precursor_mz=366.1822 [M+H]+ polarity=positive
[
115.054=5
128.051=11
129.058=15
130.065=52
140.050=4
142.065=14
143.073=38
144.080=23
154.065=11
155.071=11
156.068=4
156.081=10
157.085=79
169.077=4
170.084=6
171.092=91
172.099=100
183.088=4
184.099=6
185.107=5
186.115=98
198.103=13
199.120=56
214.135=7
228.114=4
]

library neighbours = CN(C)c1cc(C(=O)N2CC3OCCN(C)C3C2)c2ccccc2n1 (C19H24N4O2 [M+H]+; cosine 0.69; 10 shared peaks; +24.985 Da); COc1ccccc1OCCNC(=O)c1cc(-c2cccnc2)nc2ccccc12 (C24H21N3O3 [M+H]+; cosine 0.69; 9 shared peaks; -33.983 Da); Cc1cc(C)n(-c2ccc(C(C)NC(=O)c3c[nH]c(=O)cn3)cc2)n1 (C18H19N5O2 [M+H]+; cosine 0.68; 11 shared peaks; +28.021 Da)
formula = C21H23N3O3
groups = amide, benzene ring, pyridine, morpholine, furan
smiles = CN(C)c1cc(C(=O)N2CCOCC2c2ccc(C)o2)c2ccccc2n1
instrument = Bruker timsTOF Pro 2
collision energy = 60 eV
ccs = 188.7
